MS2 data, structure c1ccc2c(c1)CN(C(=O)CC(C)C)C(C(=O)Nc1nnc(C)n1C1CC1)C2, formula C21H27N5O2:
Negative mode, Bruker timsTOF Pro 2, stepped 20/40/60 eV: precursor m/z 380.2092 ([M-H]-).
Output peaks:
97.052 21 C3H5N4-
137.083 11 C6H9N4-
192.088 2 C8H10N5O-
200.083 10
256.121 8 C13H14N5O-
296.153 100 C16H18N5O-
380.210 65 C21H26N5O2-
